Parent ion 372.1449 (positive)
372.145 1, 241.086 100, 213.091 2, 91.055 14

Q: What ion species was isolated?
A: [M+H]+
Q: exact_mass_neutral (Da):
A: 371.1369
Q: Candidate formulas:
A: C13H21N7O4S (+0.1 ppm), C20H21NO6 (+2.0 ppm), C13H24ClF2N5OS (+4.9 ppm); 82 CHNOPSFCl formulas within 10 ppm
Q: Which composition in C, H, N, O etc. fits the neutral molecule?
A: C20H21NO6
Q: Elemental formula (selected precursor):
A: C20H22NO6+
Q: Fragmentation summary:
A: 241.086 C15H13O3+, 91.055 C7H7+
Q: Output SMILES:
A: O(C)c1cc(C(=O)N2CCOCC2C(=O)O)ccc1OCc1ccccc1
Q: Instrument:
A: Bruker timsTOF Pro 2
Q: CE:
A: 20 eV
Q: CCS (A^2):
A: 190.6
